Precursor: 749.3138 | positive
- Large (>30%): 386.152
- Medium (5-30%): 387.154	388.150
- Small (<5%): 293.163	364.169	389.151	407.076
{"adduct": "[2M+Na]+", "formula": "C18H25N3O3S", "precursor_ion": "C36H50N6NaO6S2+", "groups": "amide, sulfonamide, benzene ring, piperidine", "smiles": "CNS(=O)(=O)N1CCC(C(=O)N2CC3CCC2c2ccccc23)CC1", "instrument": "Bruker timsTOF Pro 2", "collision_energy": "40 eV", "ccs": "271.8"}
